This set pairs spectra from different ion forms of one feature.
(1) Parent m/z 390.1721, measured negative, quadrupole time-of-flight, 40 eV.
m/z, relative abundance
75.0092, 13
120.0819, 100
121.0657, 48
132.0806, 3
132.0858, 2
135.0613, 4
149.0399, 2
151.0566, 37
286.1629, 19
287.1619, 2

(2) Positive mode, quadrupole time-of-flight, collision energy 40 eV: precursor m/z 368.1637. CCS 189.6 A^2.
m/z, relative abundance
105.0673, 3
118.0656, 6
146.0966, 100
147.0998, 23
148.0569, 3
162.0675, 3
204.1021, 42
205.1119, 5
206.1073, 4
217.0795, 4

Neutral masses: 345.1739 from 390.1721 as [M+HCOO]-, 345.1745 from 368.1637 as [M+Na]+.
Formula: C20H24FNO3
Fragments: from the [M+HCOO]- precursor, 286.1629 C18H21FNO-; 151.0566 C9H8FO-; 135.0613 C9H8F-; 121.0657 C8H9O-; 120.0819 C8H10N-
Smiles: Cc1cc(C)cc(OCC(=O)NCC(CO)Cc2ccc(F)cc2)c1
Name: 2-(3,5-dimethylphenoxy)-N-{2-[(4-fluorophenyl)methyl]-3-hydroxypropyl}acetamide
